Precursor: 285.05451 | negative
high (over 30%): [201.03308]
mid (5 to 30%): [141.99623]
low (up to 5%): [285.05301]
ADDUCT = [M-H]-
FORMULA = C11H14N2O5S
PRECURSOR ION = C11H13N2O5S-
SMILES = O=C(O)CC1CN(S(=O)(=O)c2cccnc2)CCO1
INSTRUMENT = Orbitrap ID-X
COLLISION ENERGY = NCE 20%
